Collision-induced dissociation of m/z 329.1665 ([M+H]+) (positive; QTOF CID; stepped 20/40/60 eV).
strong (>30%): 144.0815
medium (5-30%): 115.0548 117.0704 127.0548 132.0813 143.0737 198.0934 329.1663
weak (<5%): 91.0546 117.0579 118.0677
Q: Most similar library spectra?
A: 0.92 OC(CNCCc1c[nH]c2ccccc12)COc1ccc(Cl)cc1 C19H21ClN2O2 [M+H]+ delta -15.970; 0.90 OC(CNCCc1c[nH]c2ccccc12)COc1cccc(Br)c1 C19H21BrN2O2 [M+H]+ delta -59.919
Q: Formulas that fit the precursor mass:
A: C19H21FN2O2 (+1.6 ppm), C12H29N2O4PS (+2.0 ppm), C11H25FN4O4S (+3.6 ppm), C14H27F2O4P (-6.9 ppm), C9H25N6O5P (-9.7 ppm); 41 CHNOPSFCl formulas within 10 ppm
Q: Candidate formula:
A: C19H21FN2O2
Q: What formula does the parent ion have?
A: C19H22FN2O2+
Q: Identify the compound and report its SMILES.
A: OC(CNCCc1c[nH]c2ccccc12)COc1ccc(F)cc1
